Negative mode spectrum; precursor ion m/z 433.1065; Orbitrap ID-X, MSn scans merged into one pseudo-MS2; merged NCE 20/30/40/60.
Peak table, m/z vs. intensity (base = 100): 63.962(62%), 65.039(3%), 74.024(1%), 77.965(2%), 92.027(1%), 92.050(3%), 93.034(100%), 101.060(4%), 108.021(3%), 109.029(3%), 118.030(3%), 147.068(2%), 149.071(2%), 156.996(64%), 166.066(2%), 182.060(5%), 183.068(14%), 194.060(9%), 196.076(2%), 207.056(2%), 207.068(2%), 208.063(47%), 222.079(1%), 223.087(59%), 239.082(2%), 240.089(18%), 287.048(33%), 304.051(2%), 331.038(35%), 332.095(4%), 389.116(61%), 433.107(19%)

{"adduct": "[M-H]-", "formula": "C20H22N2O7S", "name": "Sivelestat", "smiles": "CC(C)(C)C(=O)Oc1ccc(S(=O)(=O)Nc2ccccc2C(=O)NCC(=O)O)cc1"}
